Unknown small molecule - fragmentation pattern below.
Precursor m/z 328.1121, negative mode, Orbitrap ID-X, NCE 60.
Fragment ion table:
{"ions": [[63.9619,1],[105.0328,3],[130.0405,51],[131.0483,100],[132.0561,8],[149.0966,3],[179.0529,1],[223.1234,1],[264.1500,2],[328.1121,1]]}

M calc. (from [M-H]-): 328.1121 + 1.0073 = 329.1194 Da
We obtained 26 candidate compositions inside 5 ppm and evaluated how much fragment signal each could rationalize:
C17H19N3O2S -1.3 ppm, 100%
C12H20ClN7S +1.3 ppm, 96%
C14H17F2N3O4 +2.0 ppm, 97%
C10H16FN9OS +3.4 ppm, 97%
C14H20FN3O3S -4.8 ppm, 99%
Fragment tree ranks C17H19N3O2S first (-1.3 ppm, RDBE 10).
Product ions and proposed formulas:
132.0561 C7H6N3-, loss of C10H12O2S
131.0483 C7H5N3-, loss of C10H13O2S
130.0405 C7H4N3-, loss of C10H14O2S
The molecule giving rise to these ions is Cc1cc(C)c(C)c(S(=O)(=O)Nc2ccn3nccc3c2)c1C (C17H19N3O2S).
